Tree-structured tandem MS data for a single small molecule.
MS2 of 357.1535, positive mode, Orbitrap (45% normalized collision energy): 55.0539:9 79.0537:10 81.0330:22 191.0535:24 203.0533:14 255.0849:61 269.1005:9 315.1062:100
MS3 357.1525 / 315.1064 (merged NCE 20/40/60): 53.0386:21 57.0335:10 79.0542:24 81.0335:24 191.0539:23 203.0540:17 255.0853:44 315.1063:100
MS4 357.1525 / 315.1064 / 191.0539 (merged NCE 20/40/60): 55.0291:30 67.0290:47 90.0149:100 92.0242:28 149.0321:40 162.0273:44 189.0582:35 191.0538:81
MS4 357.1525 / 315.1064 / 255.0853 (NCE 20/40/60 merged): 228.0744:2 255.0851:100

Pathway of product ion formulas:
C16H20F3N4O2+, minus C3H6 gives C13H14F3N4O2+, minus C7H8O2 gives C6H6F3N4+
C16H20F3N4O2+, minus C3H6 gives C13H14F3N4O2+, minus C2H4O2 gives C11H10F3N4+
- Precursor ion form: [M+H]+
- Chemical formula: C16H19F3N4O2
- What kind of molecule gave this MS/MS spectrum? Amines
- What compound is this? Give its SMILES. CC1CCN1c1nc(N2CC3C(CC(=O)O)C3C2)cc(C(F)(F)F)n1
- Name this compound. Ketohexokinase inhibitor 1
